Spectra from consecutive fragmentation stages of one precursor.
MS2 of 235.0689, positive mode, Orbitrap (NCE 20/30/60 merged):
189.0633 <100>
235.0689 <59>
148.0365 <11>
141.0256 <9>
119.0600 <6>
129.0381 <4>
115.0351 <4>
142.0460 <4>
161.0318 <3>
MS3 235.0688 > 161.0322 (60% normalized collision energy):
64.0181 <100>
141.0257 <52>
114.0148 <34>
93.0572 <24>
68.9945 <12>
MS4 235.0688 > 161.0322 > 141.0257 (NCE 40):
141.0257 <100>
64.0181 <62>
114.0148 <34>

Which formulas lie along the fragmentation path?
C9H10F3N2O2+ -(C3H6O2)-> C6H4F3N2+ -(FH)-> C6H3F2N2+
Which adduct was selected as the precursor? [M+H]+
What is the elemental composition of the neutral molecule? C9H9F3N2O2
Structure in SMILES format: O=C(O)Cn1nc(C(F)(F)F)c2c1CCC2
